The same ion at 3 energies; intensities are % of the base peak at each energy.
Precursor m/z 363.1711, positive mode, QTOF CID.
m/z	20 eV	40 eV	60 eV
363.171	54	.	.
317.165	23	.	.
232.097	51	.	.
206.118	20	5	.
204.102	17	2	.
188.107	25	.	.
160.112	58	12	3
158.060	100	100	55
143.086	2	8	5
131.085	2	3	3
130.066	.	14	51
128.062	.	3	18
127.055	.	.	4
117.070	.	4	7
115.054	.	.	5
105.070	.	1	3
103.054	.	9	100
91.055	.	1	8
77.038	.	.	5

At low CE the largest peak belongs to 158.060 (C10H8NO+); by high CE, 103.054 (C8H7+) is largest.
Question: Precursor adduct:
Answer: [M+H]+
Question: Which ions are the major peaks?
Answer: 317.165 C21H21N2O+, 232.097 C13H14NO3+, 206.118 C12H16NO2+, 204.102 C12H14NO2+, 188.107 C12H14NO+, 160.112 C11H14N+, 158.060 C10H8NO+, 130.066 C9H8N+
Question: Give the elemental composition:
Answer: C22H22N2O3
Question: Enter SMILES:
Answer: Cc1ccc2cc(C(=O)N3CCC(C(=O)O)(c4ccccc4)CC3)[nH]c2c1
